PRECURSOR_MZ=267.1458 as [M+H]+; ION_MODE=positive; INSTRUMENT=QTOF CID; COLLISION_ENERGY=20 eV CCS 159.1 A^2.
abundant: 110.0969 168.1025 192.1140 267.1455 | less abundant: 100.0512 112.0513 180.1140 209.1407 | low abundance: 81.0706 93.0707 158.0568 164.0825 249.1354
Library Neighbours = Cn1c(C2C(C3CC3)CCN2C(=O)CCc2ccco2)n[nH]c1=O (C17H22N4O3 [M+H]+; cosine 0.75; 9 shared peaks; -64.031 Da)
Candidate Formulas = C9H19FN4O4 (-1.9 ppm), C12H18N4O3 (+2.4 ppm), C11H23ClN2O3 (-4.5 ppm); 11 CHNOPSFCl formulas within 10 ppm
Formula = C12H18N4O3
Fragments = 209.1407 C10H17N4O+, 192.1140 C10H14N3O+, 180.1140 C9H14N3O+, 168.1025 C9H14NO2+, 112.0513 C4H6N3O+, 110.0969 C7H12N+, 100.0512 C3H6N3O+
Groups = amide; alcohol; pyrrolidine
Smiles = [nH]1nc(C2C(C3CC3)CCN2C(=O)CO)n(C)c1=O
